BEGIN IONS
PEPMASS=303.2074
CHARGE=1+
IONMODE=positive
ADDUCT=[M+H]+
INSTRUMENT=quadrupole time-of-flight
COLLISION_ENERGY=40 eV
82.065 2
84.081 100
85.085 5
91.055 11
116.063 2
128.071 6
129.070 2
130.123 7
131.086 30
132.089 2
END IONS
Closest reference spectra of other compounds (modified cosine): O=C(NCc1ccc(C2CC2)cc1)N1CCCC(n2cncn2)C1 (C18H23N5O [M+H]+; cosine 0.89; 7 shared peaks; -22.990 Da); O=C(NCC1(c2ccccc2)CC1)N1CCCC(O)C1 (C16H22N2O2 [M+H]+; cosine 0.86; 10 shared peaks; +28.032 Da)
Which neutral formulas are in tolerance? C11H26N8S (0.0 ppm), C18H26N2O2 (+2.3 ppm), C8H24F2N8O2 (+3.6 ppm), C17H31ClO2 (-3.8 ppm), C13H27ClN6 (+5.1 ppm); 11 CHNOPSFCl formulas within 10 ppm
Give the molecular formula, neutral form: C18H26N2O2
MS2 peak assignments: 131.086 C10H11+; 130.123 C7H16NO+; 128.071 C6H10NO2+; 91.055 C7H7+; 84.081 C5H10N+
Candidate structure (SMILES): C1CN(C(=O)NC2CCc3ccccc3C2)CCC1OCC
Name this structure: 4-ethoxy-N-(1,2,3,4-tetrahydronaphthalen-2-yl)piperidine-1-carboxamide
